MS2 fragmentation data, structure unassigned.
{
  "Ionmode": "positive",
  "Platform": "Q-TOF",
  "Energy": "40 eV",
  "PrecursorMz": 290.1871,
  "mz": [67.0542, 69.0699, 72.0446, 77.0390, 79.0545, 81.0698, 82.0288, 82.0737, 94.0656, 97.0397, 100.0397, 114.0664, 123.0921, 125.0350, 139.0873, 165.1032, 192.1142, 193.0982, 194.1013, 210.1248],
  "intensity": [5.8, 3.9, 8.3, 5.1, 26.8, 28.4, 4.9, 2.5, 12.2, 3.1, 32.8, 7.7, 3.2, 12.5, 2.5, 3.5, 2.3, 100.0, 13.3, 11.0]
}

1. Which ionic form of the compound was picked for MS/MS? [M+H]+
2. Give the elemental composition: C16H23N3O2
3. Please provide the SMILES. O=C(CCc1nnc(C2CCCC2)o1)N1CCC12CCC2
